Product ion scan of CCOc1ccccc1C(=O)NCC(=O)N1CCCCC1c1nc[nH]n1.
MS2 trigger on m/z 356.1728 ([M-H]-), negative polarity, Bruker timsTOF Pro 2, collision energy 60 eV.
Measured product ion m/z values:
m/z 175.0507 [11] C9H7N2O2- | 151.0994 [100] C7H11N4- | 149.0838 [5] C7H9N4- | 136.0406 [6] C7H6NO2- | 134.0726 [13] C7H8N3- | 118.0300 [19] C7H4NO- | 107.0489 [12] C7H7O- | 102.0349 [9] C7H4N- | 99.0204 [5] C3H3N2O2- | 93.0342 [30] C6H5O- | 81.0331 [4] C5H5O- | 68.0250 [7] C2H2N3-.
CCS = 182.2
